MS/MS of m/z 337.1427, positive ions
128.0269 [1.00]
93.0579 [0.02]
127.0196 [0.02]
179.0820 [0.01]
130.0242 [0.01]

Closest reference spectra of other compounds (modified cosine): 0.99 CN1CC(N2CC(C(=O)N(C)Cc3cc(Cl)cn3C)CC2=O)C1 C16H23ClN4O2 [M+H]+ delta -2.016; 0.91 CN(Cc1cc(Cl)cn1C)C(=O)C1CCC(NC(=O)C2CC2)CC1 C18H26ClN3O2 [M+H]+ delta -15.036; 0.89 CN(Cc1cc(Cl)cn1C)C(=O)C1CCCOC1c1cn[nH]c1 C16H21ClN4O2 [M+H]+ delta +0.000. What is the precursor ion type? [M+H]+. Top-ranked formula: C16H21ClN4O2. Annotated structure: CN(Cc1cc(Cl)cn1C)C(=O)C1CCCOC1c1ncc[nH]1. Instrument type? Bruker timsTOF Pro 2. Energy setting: 40 eV. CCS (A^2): 171.6.
